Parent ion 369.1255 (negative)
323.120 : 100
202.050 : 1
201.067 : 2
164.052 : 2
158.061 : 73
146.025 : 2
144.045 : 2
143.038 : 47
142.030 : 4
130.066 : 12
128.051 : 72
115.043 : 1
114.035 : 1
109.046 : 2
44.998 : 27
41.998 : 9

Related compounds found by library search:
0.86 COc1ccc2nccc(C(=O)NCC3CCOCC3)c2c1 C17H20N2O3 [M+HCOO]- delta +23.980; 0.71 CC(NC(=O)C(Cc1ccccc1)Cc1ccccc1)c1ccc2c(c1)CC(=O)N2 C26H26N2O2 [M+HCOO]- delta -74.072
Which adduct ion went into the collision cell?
[M+HCOO]-
exact_mass_neutral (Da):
324.1274
What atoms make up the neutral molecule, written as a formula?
C19H17FN2O2
What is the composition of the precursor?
C20H18FN2O4-
Determine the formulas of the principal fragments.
323.120 C19H16FN2O2-; 158.061 C10H8NO-; 128.051 C9H6N-
Candidate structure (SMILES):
COc1ccc2nccc(C(=O)NCCc3ccc(F)cc3)c2c1
MS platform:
Orbitrap ID-X, MSn scans merged into one pseudo-MS2
Energy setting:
stepped or merged NCE 15/20/40/60
